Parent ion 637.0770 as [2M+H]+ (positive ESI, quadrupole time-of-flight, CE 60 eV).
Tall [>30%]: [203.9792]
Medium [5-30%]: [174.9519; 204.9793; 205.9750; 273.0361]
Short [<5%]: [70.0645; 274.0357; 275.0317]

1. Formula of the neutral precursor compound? C11H14N2O5S2
2. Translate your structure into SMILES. CNS(=O)(=O)c1csc(C(=O)N2CCCC2C(=O)O)c1
